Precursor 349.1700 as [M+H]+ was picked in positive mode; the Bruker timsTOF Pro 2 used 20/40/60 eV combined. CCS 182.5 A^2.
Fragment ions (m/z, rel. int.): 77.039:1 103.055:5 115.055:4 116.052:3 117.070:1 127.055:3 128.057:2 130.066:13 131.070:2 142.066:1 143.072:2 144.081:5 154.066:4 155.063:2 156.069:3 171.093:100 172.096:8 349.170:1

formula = C17H24N4O2S
groups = tertiary amine, sulfonamide, benzene ring, piperidine, pyrazole
smiles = Cn1cc(CN2CCC(NS(C)(=O)=O)CC2)c(-c2ccccc2)n1
name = N-{1-[(1-methyl-3-phenyl-1H-pyrazol-4-yl)methyl]piperidin-4-yl}methanesulfonamide
